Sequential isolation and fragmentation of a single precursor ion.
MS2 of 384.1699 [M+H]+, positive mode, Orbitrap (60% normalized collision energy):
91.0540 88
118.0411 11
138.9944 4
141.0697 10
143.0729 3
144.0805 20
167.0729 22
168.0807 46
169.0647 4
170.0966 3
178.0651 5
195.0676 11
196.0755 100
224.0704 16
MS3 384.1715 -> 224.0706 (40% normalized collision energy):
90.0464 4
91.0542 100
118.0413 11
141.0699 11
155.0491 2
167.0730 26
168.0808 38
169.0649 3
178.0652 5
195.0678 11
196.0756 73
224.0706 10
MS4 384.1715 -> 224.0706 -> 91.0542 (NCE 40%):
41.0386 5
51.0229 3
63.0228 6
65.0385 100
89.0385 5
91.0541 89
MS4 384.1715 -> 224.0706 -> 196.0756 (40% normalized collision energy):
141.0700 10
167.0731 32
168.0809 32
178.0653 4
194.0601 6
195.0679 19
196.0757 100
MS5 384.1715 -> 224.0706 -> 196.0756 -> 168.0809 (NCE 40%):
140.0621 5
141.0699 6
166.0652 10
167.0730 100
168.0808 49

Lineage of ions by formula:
C24H22N3O2+ -(C10H12N2)-> C14H10NO2+ -(C7H3NO2)-> C7H7+
C24H22N3O2+ -(C10H12N2)-> C14H10NO2+ -(CO)-> C13H10NO+ -(CO)-> C12H10N+
Which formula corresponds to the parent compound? C24H21N3O2
Structure, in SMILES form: c1[nH]c2ccccc2c1CCNC(=O)c1cc2occc2n1Cc1ccccc1
